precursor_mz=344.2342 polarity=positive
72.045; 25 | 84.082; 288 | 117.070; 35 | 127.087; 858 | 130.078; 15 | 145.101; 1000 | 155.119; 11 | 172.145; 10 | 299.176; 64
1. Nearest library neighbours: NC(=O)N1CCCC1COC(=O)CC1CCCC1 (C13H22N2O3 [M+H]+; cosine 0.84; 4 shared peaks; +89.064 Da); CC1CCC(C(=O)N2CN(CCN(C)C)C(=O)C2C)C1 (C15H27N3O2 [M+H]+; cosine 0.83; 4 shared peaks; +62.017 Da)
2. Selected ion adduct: [M+H]+
3. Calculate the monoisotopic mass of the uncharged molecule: 343.2260
4. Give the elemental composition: C20H29N3O2
5. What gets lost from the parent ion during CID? C2H7N (dimethylamine or ethylamine) to 299.176
6. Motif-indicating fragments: 84.082 = tetrahydropyridinium (piperidine type)
7. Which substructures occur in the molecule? amide; urea; benzene ring; piperidine
8. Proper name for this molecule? 3,3-dimethyl-1-{1-[2-(5,6,7,8-tetrahydronaphthalen-2-yl)acetyl]piperidin-3-yl}urea
9. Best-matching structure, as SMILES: C(C(=O)N1CCCC(NC(=O)N(C)C)C1)c1ccc2c(c1)CCCC2
10. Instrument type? Bruker timsTOF Pro 2
11. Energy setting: 40 eV
12. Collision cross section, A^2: 181.8
